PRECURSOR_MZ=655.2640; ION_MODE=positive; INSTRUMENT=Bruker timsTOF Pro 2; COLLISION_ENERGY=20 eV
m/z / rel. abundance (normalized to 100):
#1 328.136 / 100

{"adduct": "[2M+H]+", "formula": "C16H19F2NO4", "precursor_ion": "C32H39F4N2O8+"}
